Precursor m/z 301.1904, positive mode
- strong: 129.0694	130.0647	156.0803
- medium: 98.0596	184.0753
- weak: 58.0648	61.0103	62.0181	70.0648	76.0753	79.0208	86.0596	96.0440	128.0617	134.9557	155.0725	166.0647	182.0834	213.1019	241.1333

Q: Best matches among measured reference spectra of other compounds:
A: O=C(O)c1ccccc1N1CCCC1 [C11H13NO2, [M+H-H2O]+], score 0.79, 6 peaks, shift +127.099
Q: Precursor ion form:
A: [M+H]+
Q: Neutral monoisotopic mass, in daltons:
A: 300.1838
Q: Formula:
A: C18H24N2O2
Q: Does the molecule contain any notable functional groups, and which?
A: lactam, benzene ring, indole
Q: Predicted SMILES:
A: c1(C2CCC(=O)N2CCCOC(C)C)c[nH]c2ccccc12
Q: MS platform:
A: Orbitrap ID-X
Q: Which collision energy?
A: NCE 60%
